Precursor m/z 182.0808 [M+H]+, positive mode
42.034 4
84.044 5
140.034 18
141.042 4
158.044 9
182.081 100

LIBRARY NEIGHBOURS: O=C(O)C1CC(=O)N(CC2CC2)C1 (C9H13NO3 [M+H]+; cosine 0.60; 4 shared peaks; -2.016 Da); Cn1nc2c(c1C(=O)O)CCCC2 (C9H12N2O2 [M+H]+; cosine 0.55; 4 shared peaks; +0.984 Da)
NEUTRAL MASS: 181.0739
FORMULA: C9H11NO3
PRECURSOR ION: C9H12NO3+
FRAGMENTS: 141.042 C6H7NO3+, 140.034 C6H6NO3+, 84.044 C4H6NO+
RDBE: 5
NAME: 2-(cyclopropylmethyl)-4-methyl-1,3-oxazole-5-carboxylic acid
SMILES: C1CC1Cc1nc(C)c(C(=O)O)o1
INSTRUMENT: Orbitrap ID-X
COLLISION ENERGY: NCE 20%
